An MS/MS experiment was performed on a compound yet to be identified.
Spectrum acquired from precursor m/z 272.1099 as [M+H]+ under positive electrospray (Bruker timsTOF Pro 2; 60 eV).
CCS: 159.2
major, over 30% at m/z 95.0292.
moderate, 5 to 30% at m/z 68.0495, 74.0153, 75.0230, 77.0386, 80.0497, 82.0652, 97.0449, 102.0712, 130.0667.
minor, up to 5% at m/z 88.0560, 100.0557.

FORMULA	C13H15F2NO3
GROUPS	amide, alcohol, benzene ring, pyrrolidine, aryl fluoride
SMILES	O=C(COc1cccc(F)c1)N1CC(F)CC1CO
NAME	1-[(2S,4S)-4-fluoro-2-(hydroxymethyl)pyrrolidin-1-yl]-2-(3-fluorophenoxy)ethan-1-one
